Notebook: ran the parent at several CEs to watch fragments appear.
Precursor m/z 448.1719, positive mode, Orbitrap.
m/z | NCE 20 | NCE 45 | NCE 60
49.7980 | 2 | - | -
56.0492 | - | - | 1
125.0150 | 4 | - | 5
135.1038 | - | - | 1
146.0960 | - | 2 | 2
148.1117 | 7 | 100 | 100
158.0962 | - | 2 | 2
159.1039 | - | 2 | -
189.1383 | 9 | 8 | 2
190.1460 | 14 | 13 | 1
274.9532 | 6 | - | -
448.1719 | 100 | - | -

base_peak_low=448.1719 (C22H30N3O3S2+); base_peak_high=148.1117 (C10H14N+)
1. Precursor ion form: [M+H]+
2. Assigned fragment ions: 190.1460 C12H18N2+, 148.1117 C10H14N+
3. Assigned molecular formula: C22H29N3O3S2
4. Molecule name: 1-(2-{[4-(2,5-DIMETHYLPHENYL)PIPERAZIN-1-YL]SULFONYL}-4H,5H,6H,7H-THIENO[3,2-C]PYRIDIN-5-YL)PROPAN-1-ONE
5. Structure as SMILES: CCC(=O)N1CCc2sc(S(=O)(=O)N3CCN(c4cc(C)ccc4C)CC3)cc2C1
